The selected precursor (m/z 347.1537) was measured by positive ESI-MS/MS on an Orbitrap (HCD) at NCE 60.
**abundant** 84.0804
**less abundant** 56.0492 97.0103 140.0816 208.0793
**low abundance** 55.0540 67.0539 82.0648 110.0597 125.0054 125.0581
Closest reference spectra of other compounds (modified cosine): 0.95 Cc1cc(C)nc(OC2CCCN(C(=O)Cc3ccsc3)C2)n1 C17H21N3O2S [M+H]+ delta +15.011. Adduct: [M+H]+. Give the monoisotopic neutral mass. 346.1463. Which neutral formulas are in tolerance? C17H22N4O2S (+0.2 ppm), C15H24FN2O4P (+1.9 ppm), C11H28Cl2N6S (-2.6 ppm), C12H17F3N8O (-3.8 ppm), C22H19FN2O (-5.0 ppm); 35 CHNOPSFCl formulas within 5 ppm. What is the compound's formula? C17H22N4O2S. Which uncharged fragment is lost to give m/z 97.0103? C12H18N4O2. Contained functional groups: amide; piperidine; thiophene. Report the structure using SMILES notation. c1(OC2CCCN(C(=O)Cc3cccs3)C2)nccnc1N(C)C.
